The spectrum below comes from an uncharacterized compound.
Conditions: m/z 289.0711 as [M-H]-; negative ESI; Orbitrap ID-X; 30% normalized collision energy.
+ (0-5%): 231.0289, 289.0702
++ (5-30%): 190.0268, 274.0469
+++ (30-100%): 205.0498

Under [M-H]-, neutral M equals 289.0711 + 1.0073 = 290.0784 Da.
23 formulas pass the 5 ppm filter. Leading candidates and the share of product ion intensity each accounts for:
C10H15ClN4O4 +0.7 ppm, 100%
C9H15N4O5P +1.3 ppm, 100%
C15H14O6 -2.3 ppm, 100%
Tie-break: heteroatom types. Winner C15H14O6 (-2.3 ppm, RDBE 9); runner-up C10H15ClN4O4 needs more element kinds.
Fragment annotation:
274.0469 C14H10O6-, loss of a methyl radical (CH3)
231.0289 C12H7O5-, loss of C3H6O
205.0498 C11H9O4-, loss of C4H4O2
190.0268 C10H6O4-, loss of C5H7O2
Likely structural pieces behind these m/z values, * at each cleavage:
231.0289 *Oc1cc2cc(O)cc(OC)c2c(O)c1C(*)=O
205.0498 *Oc1cc2cc(O)cc(OC)c2c(O)c1*
Natural-product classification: Polyketides; Naphthalenes; Naphthalenes and derivatives
Assigned: O8-Demethylfonsecin B / C15H14O6 / COc1cc(O)cc2cc3c(c(O)c12)C(=O)CC(C)(O)O3
